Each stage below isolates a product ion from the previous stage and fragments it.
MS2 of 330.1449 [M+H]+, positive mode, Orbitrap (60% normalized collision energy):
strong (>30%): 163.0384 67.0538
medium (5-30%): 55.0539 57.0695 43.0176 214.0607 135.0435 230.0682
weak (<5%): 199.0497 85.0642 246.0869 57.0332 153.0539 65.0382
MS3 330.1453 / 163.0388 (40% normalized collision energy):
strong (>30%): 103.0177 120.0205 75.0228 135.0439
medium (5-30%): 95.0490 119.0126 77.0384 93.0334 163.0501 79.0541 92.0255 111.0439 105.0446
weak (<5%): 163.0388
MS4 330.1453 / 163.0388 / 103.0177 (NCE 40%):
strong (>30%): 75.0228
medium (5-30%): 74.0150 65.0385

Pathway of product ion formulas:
C17H20N3O4+, minus C8H13N3O gives C9H7O3+, minus C2H4O2 gives C7H3O+
{"formula": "C17H19N3O4", "smiles": "COC(=O)c1ccc(C(=O)Nc2cnn(C3CCOCC3)c2)cc1"}
